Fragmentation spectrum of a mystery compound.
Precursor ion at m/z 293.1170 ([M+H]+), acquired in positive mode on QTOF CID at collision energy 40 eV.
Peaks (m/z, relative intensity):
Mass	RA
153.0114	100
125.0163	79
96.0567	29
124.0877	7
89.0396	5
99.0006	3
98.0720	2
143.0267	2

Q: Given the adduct [M+H]+, what is the neutral mass? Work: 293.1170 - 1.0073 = 292.1097 Da.
Accurate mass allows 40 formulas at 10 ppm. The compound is C14H17ClN4O (+2.2 ppm, 8 rings plus double bonds).
Interpreting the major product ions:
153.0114 C8H6ClO+, loss of C6H12N4
125.0163 C7H6Cl+, loss of C7H12N4O; chlorobenzyl
124.0877 C6H10N3+, loss of C8H8ClNO
96.0567 C4H6N3+, loss of C10H12ClNO
89.0396 C7H5+, loss of C7H13ClN4O
Substructures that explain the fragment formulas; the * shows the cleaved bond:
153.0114 *C(=O)c1cc(C)cc(Cl)c1
125.0163 *c1cc(C)cc(Cl)c1
124.0877 *C(C)c1ncnn1CC
96.0567 *c1ncnn1CC
The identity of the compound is CCn1ncnc1C(C)NC(=O)c1cc(C)cc(Cl)c1, formula C14H17ClN4O.
